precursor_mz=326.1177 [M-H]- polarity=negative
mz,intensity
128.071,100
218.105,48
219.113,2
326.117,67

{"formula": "C14H21N3O4S", "precursor_ion": "C14H20N3O4S-", "fragments": "218.105 C12H14N2O2-; 128.071 C6H10NO2-", "smiles": "CN(C)S(=O)(=O)Nc1cccc(OC(=O)N2CCCCC2)c1", "instrument": "Orbitrap ID-X", "collision_energy": "NCE 20/45/60 merged"}
